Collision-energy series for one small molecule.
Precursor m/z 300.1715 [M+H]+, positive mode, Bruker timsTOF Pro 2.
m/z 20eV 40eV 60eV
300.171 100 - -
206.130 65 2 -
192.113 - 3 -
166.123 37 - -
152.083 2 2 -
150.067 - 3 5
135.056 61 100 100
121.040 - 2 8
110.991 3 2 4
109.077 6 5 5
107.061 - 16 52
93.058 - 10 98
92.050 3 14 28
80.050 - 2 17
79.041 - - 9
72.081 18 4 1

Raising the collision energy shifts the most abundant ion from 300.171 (C17H22N3O2+) to 135.056 (C7H7N2O+).
Can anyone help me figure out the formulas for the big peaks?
206.130 C11H16N3O+; 166.123 C10H16NO+; 135.056 C7H7N2O+; 107.061 C6H7N2+; 93.058 C6H7N+; 92.050 C6H6N+; 80.050 C5H6N+; 72.081 C4H10N+
Top-ranked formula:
C17H21N3O2
Any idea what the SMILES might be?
CCC(CNC(=O)NCc1cccnc1)Oc1ccccc1
